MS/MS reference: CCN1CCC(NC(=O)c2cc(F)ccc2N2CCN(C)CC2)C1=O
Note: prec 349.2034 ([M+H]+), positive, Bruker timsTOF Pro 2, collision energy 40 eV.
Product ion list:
| m/z | rel. int. | ion |
|---|---|---|
| 178.0673 | 999 | C10H9FNO+ |
| 203.0989 | 964 | C12H12FN2+ |
| 86.0614 | 881 | C4H8NO+ |
| 164.0517 | 324 | C9H7FNO+ |
| 150.0722 | 306 | C9H9FN+ |
| 192.0826 | 306 | C11H11FNO+ |
| 162.0720 | 241 | C10H9FN+ |
| 164.0880 | 234 | C10H11FN+ |
| 221.1094 | 206 | C12H14FN2O+ |
| 176.0879 | 161 | C11H11FN+ |
| 206.0861 | 96 | C11H11FN2O+ |
| 148.0561 | 82 | C9H7FN+ |
| 135.0488 | 77 | C8H6FN+ |
| 136.0566 | 63 | C8H7FN+ |
| 149.0636 | 57 | C9H8FN+ |
| 190.0672 | 54 | C11H9FNO+ |
CCS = 177.9
